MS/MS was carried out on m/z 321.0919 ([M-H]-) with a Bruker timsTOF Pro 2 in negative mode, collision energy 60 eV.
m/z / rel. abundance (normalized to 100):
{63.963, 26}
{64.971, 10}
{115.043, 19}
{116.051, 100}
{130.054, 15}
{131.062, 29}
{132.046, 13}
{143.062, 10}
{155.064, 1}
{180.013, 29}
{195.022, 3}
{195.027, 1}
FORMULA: C15H18N2O4S
SMILES: N#CCc1cccc(S(=O)(=O)N2CCCCC2CC(=O)O)c1
